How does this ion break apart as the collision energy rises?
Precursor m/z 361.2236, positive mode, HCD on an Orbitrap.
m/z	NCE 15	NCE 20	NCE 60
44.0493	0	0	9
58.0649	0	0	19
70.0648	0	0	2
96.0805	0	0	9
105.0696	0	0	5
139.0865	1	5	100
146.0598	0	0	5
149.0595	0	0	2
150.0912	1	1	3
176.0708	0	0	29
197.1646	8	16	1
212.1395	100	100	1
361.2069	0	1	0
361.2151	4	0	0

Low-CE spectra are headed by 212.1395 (C10H18N3O2+); high-CE spectra are headed by 139.0865 (C7H11N2O+).
- Adduct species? [M+H]+
- Base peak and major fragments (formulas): 212.1395 C10H18N3O2+, 176.0708 C10H10NO2+, 139.0865 C7H11N2O+, 58.0649 C3H8N+
- MolecularFormula: C19H28N4O3
- Which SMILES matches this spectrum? COc1cccc2c1CN(C(=O)NC1CCN(CC(=O)N(C)C)CC1)C2
